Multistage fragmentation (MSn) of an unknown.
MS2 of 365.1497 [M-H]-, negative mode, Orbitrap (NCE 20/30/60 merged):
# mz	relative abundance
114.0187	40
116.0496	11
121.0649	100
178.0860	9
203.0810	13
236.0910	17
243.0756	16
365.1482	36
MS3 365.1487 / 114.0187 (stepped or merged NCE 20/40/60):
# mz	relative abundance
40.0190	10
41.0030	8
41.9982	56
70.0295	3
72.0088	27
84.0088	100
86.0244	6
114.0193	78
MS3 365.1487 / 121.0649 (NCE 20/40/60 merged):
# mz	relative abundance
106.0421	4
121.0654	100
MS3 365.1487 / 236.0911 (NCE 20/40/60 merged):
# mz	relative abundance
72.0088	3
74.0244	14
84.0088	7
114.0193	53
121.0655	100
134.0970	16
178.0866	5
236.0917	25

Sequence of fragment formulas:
C21H21N2O4-, minus C17H17NO gives C4H4NO3-
C21H21N2O4-, minus C9H7N gives C12H14NO4-
Best-fit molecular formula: C21H22N2O4
2D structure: Cc1ccc(C)c(OCC(=O)NC(Cc2c[nH]c3ccccc23)C(=O)O)c1
